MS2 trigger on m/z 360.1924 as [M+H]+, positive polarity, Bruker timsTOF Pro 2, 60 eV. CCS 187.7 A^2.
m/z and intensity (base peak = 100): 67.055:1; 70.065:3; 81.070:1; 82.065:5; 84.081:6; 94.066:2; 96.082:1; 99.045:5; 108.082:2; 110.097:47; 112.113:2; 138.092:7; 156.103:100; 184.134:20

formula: C19H25N3O4
smiles: CCOC(=O)C1CCCN(C(C)C(=O)N2CC(=O)Nc3ccccc32)C1
